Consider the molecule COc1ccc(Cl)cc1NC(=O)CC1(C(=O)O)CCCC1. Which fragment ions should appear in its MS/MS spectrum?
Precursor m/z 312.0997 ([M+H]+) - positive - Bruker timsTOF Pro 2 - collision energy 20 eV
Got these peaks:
109.0658 (145), 127.0752 (219), 158.0370 (999), 266.0928 (371), 294.0877 (755)
Collision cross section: 171.8
